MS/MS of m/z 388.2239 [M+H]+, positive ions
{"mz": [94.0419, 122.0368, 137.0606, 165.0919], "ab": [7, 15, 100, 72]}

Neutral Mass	387.2158
Formula	C21H29N3O4
Fragments	165.0919 C10H13O2+; 137.0606 C8H9O2+
Smiles	CCOc1ccc(CN2CCC(OC)(c3nc(C4CC4)no3)CC2)cc1OC
Name	4-(3-cyclopropyl-1,2,4-oxadiazol-5-yl)-1-[(4-ethoxy-3-methoxyphenyl)methyl]-4-methoxypiperidine
Instrument	Bruker timsTOF Pro 2
Collision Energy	stepped 20/40/60 eV
Ccs	204.5
